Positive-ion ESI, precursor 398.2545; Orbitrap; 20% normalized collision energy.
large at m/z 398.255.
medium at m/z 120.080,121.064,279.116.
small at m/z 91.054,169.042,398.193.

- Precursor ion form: [M+H]+
- Monoisotopic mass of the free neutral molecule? 397.2478
- Ion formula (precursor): C22H32N5O2+
- Determine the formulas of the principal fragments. 121.064 C8H9O+; 120.080 C8H10N+
- Which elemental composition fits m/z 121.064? C8H9O+
- What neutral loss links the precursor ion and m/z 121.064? C14H23N5O
- What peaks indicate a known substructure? 121.064 = methoxybenzyl
- Predicted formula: C22H31N5O2
- Sum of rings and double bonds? 10
- Detected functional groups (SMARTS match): amide; methoxy; aniline nitrogen; benzene ring; piperidine; pyrimidine
- Elucidated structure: CCNc1cc(N2CCC(CCC(=O)NCc3ccc(OC)cc3)CC2)ncn1
- Name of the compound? 3-{1-[6-(ETHYLAMINO)PYRIMIDIN-4-YL]PIPERIDIN-4-YL}-N-[(4-METHOXYPHENYL)METHYL]PROPANAMIDE
